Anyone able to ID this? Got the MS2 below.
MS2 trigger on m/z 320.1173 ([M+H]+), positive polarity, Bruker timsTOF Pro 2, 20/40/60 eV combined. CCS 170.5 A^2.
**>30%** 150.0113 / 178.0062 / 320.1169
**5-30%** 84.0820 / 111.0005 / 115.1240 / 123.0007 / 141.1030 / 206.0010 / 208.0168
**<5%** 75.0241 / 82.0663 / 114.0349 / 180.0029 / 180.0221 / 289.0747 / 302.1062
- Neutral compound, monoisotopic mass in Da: 319.1088
- Which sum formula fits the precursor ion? C16H19ClN3O2+
- Exercise: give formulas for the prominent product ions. 206.0010 C10H5ClNO2+; 178.0062 C9H5ClNO+; 150.0113 C8H5ClN+
- Which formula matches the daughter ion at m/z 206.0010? C10H5ClNO2+
- Mass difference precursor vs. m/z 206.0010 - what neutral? C6H14N2
- What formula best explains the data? C16H18ClN3O2
- What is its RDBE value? 9
- Structural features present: amide; secondary amine; benzene ring; pyrrolidine; aryl chloride
- SMILES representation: CNCC1CCN(C(=O)c2conc2-c2ccc(Cl)cc2)C1
